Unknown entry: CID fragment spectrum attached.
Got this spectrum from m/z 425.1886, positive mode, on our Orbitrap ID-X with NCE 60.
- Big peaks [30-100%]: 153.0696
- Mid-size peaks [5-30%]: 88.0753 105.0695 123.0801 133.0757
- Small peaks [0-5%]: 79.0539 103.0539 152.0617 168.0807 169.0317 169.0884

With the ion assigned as [M+H]+, the free molecule has mass 425.1886 - 1.0073 = 424.1813.
Of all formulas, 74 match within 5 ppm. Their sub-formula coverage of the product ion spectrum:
C21H26F2N2O5 +0.8 ppm, 100%
C16H24N8O6 -1.3 ppm, 100%
C24H28N2O3S -1.7 ppm, 100%
Fragment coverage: C24H28N2O3S equals C16H24N8O6. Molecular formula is C24H28N2O3S (-1.7 ppm, RDBE 12).
Explaining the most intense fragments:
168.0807 C12H10N+, loss of C12H19NO3S
153.0696 C12H9+, loss of C12H20N2O3S
105.0695 C8H9+, loss of C16H20N2O3S
88.0753 C4H10NO+, loss of C20H19NO2S
This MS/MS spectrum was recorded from Cc1ccc(S(=O)(=O)NCC(c2cccc3ccccc23)N2CCOCC2)cc1C, which has the formula C24H28N2O3S.
